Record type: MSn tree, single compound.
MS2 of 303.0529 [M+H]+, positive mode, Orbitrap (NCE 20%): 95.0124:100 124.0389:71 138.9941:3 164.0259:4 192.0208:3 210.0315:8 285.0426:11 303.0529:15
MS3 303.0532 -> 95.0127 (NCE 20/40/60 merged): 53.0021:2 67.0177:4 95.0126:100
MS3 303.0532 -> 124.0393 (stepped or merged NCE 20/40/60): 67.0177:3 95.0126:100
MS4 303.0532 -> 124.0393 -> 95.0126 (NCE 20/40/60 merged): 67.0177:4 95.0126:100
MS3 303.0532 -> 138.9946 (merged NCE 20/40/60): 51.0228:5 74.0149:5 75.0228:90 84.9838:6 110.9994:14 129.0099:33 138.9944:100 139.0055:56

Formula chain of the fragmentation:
C15H12ClN2O3+ -(C10H9ClN2O)-> C5H3O2+
C15H12ClN2O3+ -(C9H6ClNO)-> C6H6NO2+ -(CH3N)-> C5H3O2+
FORMULA	C15H11ClN2O3
SMILES	C(=O)(NCc1cc(-c2ccc(Cl)cc2)on1)c1ccco1
